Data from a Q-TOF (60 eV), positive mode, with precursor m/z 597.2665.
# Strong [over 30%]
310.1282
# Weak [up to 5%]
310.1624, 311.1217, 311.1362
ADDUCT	[2M+Na]+
FORMULA	C14H17N5O2
PRECURSOR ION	C28H34N10NaO4+
FRAGMENTS	310.1282 C14H17N5NaO2+
